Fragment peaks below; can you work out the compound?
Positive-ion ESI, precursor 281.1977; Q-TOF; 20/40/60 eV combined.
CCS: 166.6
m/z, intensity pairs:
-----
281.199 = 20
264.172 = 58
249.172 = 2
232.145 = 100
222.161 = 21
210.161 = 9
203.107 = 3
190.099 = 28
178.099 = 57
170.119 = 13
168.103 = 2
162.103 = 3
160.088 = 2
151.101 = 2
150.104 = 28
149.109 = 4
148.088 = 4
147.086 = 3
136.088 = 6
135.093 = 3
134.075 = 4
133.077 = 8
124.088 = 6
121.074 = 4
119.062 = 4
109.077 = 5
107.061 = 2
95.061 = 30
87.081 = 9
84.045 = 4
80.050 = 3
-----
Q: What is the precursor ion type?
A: [M+H]+
Q: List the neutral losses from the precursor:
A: H3N (ammonia) to 264.172
Q: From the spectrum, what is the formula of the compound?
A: C14H24N4O2
Q: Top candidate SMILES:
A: CCC(COC)NC1CCC(=O)NC1c1ccnn1C
